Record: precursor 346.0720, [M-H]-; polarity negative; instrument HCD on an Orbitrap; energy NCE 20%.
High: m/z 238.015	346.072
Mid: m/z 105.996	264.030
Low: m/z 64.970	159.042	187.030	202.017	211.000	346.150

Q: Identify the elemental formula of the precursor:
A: C15H15F3NO3S-
Q: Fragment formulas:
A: 264.030 C13H8F2NOS-; 105.996 C2H4NO2S-; 64.970 HO2S-
Q: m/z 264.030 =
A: C13H8F2NOS-
Q: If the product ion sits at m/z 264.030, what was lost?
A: C2H7FO2
Q: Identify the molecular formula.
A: C15H16F3NO3S
Q: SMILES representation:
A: C(F)(F)(F)c1ccc(CS(=O)(=O)NC(C)Cc2ccco2)cc1
